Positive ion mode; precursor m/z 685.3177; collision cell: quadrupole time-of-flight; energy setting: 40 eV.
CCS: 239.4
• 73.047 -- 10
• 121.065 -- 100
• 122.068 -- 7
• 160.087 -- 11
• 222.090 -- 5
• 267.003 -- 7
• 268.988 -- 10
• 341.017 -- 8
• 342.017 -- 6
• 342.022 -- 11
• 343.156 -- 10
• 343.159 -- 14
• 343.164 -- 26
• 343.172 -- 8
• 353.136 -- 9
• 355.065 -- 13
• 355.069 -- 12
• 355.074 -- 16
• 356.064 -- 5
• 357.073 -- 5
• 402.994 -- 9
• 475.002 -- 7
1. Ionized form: [2M+H]+
2. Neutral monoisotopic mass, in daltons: 342.1555
3. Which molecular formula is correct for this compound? C17H21F3N2O2
4. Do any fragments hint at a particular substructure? 121.065 = methoxybenzyl
5. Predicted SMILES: COc1ccc(CN(C(=O)C2CNCC2C(F)(F)F)C2CC2)cc1
6. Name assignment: (3S,4S)-N-cyclopropyl-N-[(4-methoxyphenyl)methyl]-4-(trifluoromethyl)pyrrolidine-3-carboxamide
